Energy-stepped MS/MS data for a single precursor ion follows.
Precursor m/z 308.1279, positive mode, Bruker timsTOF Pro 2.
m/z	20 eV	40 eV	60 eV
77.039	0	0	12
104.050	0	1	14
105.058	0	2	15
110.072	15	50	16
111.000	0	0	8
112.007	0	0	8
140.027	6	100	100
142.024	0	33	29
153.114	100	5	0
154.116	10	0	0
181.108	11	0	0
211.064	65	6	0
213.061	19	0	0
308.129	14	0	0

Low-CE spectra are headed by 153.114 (C7H13N4+); high-CE spectra are headed by 140.027 (C7H7ClN+).
ADDUCT: [M+H]+
FRAGMENTS: 211.064 C10H12ClN2O+, 181.108 C8H13N4O+, 153.114 C7H13N4+, 140.027 C7H7ClN+, 110.072 C5H8N3+, 105.058 C7H7N+, 104.050 C7H6N+, 77.039 C6H5+
FORMULA: C14H18ClN5O
SMILES: Cc1nnc(CN(C)CC(=O)Nc2ccc(Cl)cc2)n1C
NAME: N-(4-chlorophenyl)-2-{[(4,5-dimethyl-4H-1,2,4-triazol-3-yl)methyl](methyl)amino}acetamide
